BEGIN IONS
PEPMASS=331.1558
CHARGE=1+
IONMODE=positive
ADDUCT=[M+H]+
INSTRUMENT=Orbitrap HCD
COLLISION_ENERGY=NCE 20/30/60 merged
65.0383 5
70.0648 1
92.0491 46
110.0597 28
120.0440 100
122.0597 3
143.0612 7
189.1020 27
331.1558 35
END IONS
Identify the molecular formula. C17H19FN4O2. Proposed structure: CCc1ncnc(OC2CCN(C(=O)c3cccnc3C)C2)c1F.
